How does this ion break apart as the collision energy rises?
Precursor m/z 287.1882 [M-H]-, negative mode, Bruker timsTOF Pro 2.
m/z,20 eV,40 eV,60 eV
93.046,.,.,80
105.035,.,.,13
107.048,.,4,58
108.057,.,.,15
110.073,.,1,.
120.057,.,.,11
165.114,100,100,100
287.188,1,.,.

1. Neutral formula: C16H24N4O
2. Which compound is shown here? 2-(cyclohex-1-en-1-yl)-1-[3-(1H-imidazol-2-yl)-4-methylpiperazin-1-yl]ethan-1-one
3. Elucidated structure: CN1CCN(C(=O)CC2=CCCCC2)CC1c1ncc[nH]1
